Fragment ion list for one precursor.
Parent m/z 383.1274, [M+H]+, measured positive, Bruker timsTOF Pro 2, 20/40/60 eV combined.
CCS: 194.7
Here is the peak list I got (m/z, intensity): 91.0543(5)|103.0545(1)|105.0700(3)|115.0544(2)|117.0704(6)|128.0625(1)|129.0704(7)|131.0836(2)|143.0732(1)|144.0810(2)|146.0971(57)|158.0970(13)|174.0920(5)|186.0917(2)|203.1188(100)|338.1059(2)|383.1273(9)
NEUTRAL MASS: 382.1197
PRECURSOR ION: C20H20ClN4O2+
FRAGMENTS: 174.0920 C11H12NO+, 158.0970 C11H12N+, 146.0971 C10H12N+, 129.0704 C10H9+, 117.0704 C9H9+, 91.0543 C7H7+
FORMULA: C20H19ClN4O2
RDBE: 13
GROUPS: amide, tertiary amine, benzene ring, pyrrolidine, aryl chloride
SMILES: c1ccc(-c2noc(CN3CCC(C(N)=O)(c4ccccc4)C3)n2)cc1Cl
